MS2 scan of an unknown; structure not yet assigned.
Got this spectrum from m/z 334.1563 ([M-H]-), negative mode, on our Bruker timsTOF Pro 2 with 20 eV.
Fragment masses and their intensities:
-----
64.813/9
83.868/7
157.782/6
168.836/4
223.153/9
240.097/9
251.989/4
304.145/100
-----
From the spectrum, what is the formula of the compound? C20H21N3O2. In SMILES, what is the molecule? Cn1nccc1C(CO)NC(=O)C1CC1c1ccc2ccccc2c1. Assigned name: rac-(1R,2R)-N-[2-hydroxy-1-(1-methyl-1H-pyrazol-5-yl)ethyl]-2-(naphthalen-2-yl)cyclopropane-1-carboxamide.
